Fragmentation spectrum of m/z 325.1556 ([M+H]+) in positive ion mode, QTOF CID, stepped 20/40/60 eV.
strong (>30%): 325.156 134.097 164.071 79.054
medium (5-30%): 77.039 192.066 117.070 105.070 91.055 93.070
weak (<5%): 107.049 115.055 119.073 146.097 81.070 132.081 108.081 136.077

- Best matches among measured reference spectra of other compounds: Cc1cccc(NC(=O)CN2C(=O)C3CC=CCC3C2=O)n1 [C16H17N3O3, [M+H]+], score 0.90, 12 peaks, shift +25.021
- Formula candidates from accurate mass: C11H22ClFN6O2 (+2.0 ppm), C10H22FN6O3P (+2.5 ppm), C19H20N2O3 (+2.9 ppm), C11H21F5N2O3 (+3.4 ppm), C9H18F6N6 (-4.3 ppm); 42 CHNOPSFCl formulas within 10 ppm
- Composition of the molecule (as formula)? C19H20N2O3
- Which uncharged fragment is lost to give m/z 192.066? C9H11N
- Predicted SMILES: O=C(CN1C(=O)C2CC=CCC2C1=O)N1CCc2ccccc2C1
